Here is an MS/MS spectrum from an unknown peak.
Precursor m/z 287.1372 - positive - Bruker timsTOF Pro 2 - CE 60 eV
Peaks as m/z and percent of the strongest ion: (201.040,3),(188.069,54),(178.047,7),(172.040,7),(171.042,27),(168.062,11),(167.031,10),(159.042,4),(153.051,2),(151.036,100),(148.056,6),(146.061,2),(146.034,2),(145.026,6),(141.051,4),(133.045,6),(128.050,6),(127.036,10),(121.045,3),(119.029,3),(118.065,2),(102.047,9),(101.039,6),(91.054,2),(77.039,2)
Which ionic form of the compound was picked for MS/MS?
[M+H]+
Monoisotopic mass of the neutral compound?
286.1293
Formula, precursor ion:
C14H18F3N2O+
What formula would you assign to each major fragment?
201.040 C9H6F3NO+; 188.069 C9H9F3N+; 171.042 C9H6F3+; 168.062 C9H8F2N+; 145.026 C7H4F3+; 128.050 C9H6N+; 127.036 C7H5F2+
Identify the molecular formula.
C14H17F3N2O
Proposed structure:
C=C(C)CNC(C)(C(N)=O)c1cccc(C(F)(F)F)c1
